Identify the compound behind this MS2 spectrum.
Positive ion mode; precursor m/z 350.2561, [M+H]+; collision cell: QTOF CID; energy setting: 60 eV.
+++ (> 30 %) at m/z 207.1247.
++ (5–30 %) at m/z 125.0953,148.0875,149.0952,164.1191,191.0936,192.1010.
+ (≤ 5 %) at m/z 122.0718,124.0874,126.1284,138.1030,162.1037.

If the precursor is [M+H]+, then M = 350.2561 - 1.0073 = 349.2488 Da.
Considering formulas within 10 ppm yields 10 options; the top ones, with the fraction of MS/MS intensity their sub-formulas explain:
C15H32FN5O3 -0.3 ppm, 81%
C16H36N3O3P -1.7 ppm, 81%
C18H31N5O2 +3.0 ppm, 100%
Final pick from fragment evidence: C18H31N5O2, at +3.0 ppm, RDBE 6.
Main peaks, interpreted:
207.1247 C10H15N4O+, loss of C8H17NO
192.1010 C11H14NO2+, loss of C7H18N4
191.0936 C9H11N4O+, loss of C9H21NO
164.1191 C9H14N3+, loss of C9H18N2O2
148.0875 C8H10N3+, loss of C10H22N2O2
138.1030 C7H12N3+, loss of C11H20N2O2
125.0953 C8H13O+, loss of C10H19N5O
Structural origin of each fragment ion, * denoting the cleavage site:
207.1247 *C(=O)NC1CCc2nc(C(C)C)nn2C1
164.1191 *C1CCc2nc(C(C)C)nn2C1
125.0953 *CC(C)(C)OC(C)(C)C*
So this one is 2,2,6,6-tetramethyl-N-[2-(propan-2-yl)-5H,6H,7H,8H-[1,2,4]triazolo[1,5-a]pyridin-6-yl]morpholine-4-carboxamide, C18H31N5O2, with SMILES CC(C)c1nc2n(n1)CC(NC(=O)N1CC(C)(C)OC(C)(C)C1)CC2.
